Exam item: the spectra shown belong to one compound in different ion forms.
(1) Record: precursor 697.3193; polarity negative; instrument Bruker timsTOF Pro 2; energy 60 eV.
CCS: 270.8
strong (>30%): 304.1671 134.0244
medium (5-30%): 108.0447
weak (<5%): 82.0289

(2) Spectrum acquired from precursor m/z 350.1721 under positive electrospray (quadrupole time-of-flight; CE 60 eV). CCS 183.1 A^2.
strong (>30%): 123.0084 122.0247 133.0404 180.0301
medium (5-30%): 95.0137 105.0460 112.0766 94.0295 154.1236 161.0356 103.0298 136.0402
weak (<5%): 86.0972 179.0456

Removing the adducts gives 349.1633 from 697.3193 as [2M-H]-, 349.1648 from 350.1721 as [M+H]+.
Formula: C17H23N3O5
Fragments: from the [M+H]+ precursor, 180.0301 C8H6NO4+; 133.0404 C7H5N2O+; 122.0247 C6H4NO2+; 105.0460 C6H5N2+; 95.0137 C5H3O2+
Smiles: CCCN1CCN(C(=O)c2cccn(CC(=O)O)c2=O)C(C)(C)C1=O
